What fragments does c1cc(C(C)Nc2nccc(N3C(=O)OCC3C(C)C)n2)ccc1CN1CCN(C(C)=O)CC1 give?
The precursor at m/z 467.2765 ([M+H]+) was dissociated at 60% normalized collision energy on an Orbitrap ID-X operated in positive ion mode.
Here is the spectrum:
strong (>30%): 117.0696
medium (5-30%): 111.0662 115.0540 223.1194
weak (<5%): 91.0539 110.0710 123.0663 138.1025 179.1292
